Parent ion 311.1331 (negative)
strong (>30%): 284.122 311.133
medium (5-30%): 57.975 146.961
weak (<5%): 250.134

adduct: [M-H]-
candidate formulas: C9H24N6O2S2 (+0.5 ppm), C13H25FO5S (-1.0 ppm), C17H20N4S (-1.6 ppm), C18H26Cl2 (-2.5 ppm); 14 CHNOPSFCl formulas within 5 ppm
formula: C17H20N4S
fragments: 284.122 C16H18N3S-, 250.134 C16H16N3-, 57.975 CNS-
neutral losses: CHN (hydrogen cyanide) to 284.122
smiles: Cc1cccc(NC2=NC(=S)N(CC#N)C23CCCCC3)c1
instrument: Orbitrap ID-X
collision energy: 45% (normalized)
